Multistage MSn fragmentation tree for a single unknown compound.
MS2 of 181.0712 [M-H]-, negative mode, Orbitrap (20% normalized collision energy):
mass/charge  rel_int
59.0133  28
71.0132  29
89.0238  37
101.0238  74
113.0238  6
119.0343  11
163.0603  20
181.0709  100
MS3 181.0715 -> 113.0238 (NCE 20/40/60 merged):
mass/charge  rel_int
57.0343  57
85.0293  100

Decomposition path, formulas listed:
C6H13O6- -(CH8O3)-> C5H5O3-
1. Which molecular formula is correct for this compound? C6H14O6
2. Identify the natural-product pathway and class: Carbohydrates; Saccharides; Monosaccharides
3. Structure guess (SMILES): OCC(O)C(O)C(O)C(O)CO
4. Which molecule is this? Allitol
5. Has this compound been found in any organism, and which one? Theonella swinhoei, Aronia melanocarpa, Schefflera bodinieri and 87 more
